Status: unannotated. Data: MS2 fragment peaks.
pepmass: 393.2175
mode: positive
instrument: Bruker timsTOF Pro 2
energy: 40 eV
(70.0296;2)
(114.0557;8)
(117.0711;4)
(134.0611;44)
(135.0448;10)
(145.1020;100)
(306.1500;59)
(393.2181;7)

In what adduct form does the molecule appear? [M+H]+. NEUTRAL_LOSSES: C4H9NO (morpholine) to 306.1500. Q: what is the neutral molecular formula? C24H28N2O3. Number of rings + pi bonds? 12. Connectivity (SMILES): Cc1cc(C(=O)N2CCOCC2)ccc1NC(=O)C1(C)CCCc2ccccc21.
